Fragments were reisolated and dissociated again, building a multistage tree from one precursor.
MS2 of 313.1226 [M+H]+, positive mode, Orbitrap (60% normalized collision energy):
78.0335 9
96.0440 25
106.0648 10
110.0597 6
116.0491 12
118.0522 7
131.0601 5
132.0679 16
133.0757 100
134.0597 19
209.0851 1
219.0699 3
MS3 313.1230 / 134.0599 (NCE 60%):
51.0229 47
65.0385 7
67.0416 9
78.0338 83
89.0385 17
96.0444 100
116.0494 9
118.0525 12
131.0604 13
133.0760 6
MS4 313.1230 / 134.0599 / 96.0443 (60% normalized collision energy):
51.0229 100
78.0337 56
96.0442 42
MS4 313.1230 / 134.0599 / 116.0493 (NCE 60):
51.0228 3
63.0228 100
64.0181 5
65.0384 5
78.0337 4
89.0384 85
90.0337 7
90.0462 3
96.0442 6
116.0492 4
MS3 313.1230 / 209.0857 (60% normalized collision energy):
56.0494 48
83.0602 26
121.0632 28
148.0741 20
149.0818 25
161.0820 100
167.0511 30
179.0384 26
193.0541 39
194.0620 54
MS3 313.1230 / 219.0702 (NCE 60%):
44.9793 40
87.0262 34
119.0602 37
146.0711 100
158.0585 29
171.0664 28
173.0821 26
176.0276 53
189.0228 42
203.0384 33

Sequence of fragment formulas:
C15H17N6S+, minus C6H4N2 gives C9H13N4S+
C15H17N6S+, minus C5H6N2 gives C10H11N4S+
{"formula": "C15H16N6S", "smiles": "CSc1ncc(C#N)c(N(C)C2CN(c3ccccn3)C2)n1"}
